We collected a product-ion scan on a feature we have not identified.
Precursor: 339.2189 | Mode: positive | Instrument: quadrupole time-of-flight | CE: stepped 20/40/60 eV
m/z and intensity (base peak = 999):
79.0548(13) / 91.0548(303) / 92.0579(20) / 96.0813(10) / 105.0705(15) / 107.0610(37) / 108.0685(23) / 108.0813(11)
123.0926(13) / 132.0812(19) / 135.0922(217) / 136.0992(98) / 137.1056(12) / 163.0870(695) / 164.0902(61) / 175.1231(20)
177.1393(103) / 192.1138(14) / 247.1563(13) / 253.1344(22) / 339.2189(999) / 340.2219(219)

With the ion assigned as [M+H]+, the free molecule has mass 339.2189 - 1.0073 = 338.2116.
Within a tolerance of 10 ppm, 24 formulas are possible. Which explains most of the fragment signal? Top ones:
C17H27FN4O2 -0.5 ppm, 78%
C18H31N2O2P -2.0 ppm, 77%
C19H31ClN2O -2.6 ppm, 76%
C20H26N4O +2.8 ppm, 78%
C17H30N4OS -7.1 ppm, 77%
Tie-break: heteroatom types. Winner C20H26N4O (+2.8 ppm, RDBE 10); runner-up C17H27FN4O2 needs more element kinds.
Fragment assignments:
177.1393 C11H17N2+, loss of C9H10N2O
163.0870 C9H11N2O+, loss of C11H16N2
135.0922 C8H11N2+, loss of C12H16N2O
107.0610 C6H7N2+, loss of C14H20N2O
91.0548 C7H7+, loss of C13H20N4O; benzyl/tropylium
Formula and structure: C20H26N4O; C1CCc2c(ncn2CC(=O)N2CCN(Cc3ccccc3)CC2)C1
